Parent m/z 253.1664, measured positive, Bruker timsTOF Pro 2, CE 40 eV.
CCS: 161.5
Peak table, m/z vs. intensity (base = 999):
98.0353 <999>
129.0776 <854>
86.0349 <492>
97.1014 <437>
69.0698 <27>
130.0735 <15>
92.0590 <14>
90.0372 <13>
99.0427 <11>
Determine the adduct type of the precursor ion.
[M+H]+
Precursor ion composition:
C12H21N4O2+
Which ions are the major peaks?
129.0776 C4H9N4O+, 98.0353 C3H4N3O+, 97.1014 C7H13+, 86.0349 C2H4N3O+
How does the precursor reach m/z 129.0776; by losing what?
C8H12O
State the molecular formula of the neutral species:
C12H20N4O2
Calc. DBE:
5
Report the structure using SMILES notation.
CC1CCC(C(=O)N(C)Cc2n[nH]c(=O)[nH]2)CC1
